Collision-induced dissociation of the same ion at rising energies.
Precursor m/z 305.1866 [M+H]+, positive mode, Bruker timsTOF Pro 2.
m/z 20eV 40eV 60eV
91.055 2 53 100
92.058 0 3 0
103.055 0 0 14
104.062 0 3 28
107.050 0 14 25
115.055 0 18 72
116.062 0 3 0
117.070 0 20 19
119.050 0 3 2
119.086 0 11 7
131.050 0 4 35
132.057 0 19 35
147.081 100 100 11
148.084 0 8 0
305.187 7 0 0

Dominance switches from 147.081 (C10H11O+) to 91.055 (C7H7+) across the collision energy range.
Question: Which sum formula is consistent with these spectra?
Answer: C17H24N2O3
Question: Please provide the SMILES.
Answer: C(C=Cc1ccccc1OC)N1CCCC(O)(CC(N)=O)C1
